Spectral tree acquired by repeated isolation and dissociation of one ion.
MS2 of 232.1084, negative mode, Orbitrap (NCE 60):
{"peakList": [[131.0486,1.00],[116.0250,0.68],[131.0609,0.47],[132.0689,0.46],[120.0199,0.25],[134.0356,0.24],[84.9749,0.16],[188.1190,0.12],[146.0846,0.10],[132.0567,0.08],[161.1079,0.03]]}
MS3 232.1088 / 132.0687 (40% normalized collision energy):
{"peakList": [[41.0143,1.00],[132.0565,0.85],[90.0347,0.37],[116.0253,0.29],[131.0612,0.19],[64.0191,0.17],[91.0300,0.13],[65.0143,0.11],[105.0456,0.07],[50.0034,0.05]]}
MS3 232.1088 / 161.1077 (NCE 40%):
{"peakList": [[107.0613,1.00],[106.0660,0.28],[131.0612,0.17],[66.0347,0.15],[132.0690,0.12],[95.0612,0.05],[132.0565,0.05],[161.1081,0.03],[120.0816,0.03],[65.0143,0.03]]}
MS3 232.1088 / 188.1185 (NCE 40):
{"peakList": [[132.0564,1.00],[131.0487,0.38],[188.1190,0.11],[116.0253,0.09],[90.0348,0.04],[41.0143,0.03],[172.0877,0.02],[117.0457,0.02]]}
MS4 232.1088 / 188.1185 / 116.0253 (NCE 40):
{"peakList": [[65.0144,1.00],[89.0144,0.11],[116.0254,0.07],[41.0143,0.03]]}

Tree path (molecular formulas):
C12H14N3O2-, minus CO2 gives C11H14N3-, minus C5H12 gives C6H2N3-
Ionization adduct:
[M-H]-
Chemical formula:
C12H15N3O2
Inferred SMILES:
CCC(C)n1ncc2c(C(=O)O)cc(C)nc21
